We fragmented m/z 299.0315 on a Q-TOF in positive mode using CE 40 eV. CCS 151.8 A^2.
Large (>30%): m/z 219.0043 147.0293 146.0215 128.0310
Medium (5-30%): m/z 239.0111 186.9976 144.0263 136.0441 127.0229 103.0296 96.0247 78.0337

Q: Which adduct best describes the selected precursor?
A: [M+H]+
Q: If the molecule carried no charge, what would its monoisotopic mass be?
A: 298.0235
Q: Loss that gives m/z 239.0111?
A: F3H3
Q: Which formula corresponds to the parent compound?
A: C9H9F3N2O4S
Q: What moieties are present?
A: carboxylic acid, sulfonamide, pyridine, trifluoromethyl
Q: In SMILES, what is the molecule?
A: O=C(O)CCNS(=O)(=O)c1cccnc1C(F)(F)F
